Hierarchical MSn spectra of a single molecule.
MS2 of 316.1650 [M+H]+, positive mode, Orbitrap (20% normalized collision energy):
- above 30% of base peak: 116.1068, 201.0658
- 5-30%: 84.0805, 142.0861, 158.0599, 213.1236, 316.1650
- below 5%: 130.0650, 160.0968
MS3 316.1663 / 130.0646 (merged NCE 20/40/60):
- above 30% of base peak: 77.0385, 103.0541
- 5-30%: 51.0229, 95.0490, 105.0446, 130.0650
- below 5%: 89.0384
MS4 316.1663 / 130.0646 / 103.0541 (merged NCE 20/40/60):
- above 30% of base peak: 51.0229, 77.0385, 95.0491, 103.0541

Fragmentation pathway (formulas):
C17H22N3O3+, minus C8H14N2O3 gives C9H8N+, minus CHN gives C8H7+
Assigned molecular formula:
C17H21N3O3
SMILES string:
COC1CCCN(C(=O)NCc2coc(-c3ccccc3)n2)C1
